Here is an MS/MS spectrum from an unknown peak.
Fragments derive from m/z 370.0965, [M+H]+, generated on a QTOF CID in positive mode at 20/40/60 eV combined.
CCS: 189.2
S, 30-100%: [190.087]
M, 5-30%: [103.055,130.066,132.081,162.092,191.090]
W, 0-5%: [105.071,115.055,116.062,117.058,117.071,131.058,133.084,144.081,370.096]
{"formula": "C19H16ClN3O3", "groups": "carboxylic acid; tertiary amine; benzene ring; aryl chloride", "smiles": "O=C(O)C1CN(Cc2nc(-c3cccc(Cl)c3)no2)Cc2ccccc21"}
